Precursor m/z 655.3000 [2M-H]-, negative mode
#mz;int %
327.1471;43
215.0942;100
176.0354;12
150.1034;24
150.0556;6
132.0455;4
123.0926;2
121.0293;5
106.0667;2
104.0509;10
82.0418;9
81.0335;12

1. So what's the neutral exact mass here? 328.1535
2. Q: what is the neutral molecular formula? C17H20N4O3
3. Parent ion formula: C34H39N8O6-
4. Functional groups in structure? carboxylic acid; urea; benzene ring; pyrazole
5. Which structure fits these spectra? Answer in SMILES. CC(C1CC1)n1cc(NC(=O)NCc2ccc(C(=O)O)cc2)cn1
6. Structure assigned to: 4-[({[1-(1-cyclopropylethyl)-1H-pyrazol-4-yl]carbamoyl}amino)methyl]benzoic acid
7. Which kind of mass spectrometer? Bruker timsTOF Pro 2
8. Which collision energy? 60 eV
9. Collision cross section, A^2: 243.5
